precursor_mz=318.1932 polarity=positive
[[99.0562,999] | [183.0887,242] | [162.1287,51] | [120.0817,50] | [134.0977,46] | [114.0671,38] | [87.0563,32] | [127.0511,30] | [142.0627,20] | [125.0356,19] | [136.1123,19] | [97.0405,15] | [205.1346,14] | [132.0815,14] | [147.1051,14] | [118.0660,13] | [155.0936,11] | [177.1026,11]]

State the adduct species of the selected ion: [M+H]+. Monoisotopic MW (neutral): 317.1852. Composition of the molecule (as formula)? C16H23N5O2. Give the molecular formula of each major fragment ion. 183.0887 C7H11N4O2+, 162.1287 C11H16N+, 134.0977 C9H12N+, 120.0817 C8H10N+, 99.0562 C4H7N2O+. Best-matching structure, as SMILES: CCN(CCNC(=O)NCc1nc(C)no1)c1ccccc1C. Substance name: 1-{2-[ethyl(2-methylphenyl)amino]ethyl}-3-[(3-methyl-1,2,4-oxadiazol-5-yl)methyl]urea. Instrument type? Bruker timsTOF Pro 2. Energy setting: 40 eV. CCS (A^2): 176.3.
